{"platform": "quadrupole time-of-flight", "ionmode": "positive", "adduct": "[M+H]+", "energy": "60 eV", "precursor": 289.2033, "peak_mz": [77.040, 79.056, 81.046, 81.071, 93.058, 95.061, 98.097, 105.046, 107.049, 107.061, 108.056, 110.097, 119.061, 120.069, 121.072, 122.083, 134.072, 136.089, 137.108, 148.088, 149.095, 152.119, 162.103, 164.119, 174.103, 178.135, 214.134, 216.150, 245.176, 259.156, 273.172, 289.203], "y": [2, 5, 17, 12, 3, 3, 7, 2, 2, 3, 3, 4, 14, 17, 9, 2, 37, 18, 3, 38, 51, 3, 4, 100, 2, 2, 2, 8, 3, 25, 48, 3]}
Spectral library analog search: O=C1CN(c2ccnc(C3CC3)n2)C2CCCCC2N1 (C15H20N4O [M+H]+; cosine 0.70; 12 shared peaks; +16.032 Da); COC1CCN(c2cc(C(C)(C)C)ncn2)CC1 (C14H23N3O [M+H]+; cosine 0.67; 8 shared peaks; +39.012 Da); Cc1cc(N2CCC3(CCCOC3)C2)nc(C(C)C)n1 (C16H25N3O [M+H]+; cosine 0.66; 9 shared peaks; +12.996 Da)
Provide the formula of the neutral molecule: C16H24N4O
Composition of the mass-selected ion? C16H25N4O+
SMILES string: CC(C)(C)c1nccc(N2CC(=O)NC3CCCCC32)n1
